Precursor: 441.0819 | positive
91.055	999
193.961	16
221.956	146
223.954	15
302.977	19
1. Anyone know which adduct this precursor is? [M+H]+
2. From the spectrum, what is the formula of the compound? C22H21BrN2O3
3. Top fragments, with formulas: 221.956 C9H5BrNO+; 91.055 C7H7+
4. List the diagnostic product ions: 91.055 = benzyl/tropylium
5. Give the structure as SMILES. O=C(c1cc(=O)c2cc(Br)ccc2[nH]1)N(Cc1ccccc1)CC1CCCO1
6. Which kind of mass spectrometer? Bruker timsTOF Pro 2
7. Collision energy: 60 eV
8. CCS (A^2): 196.5
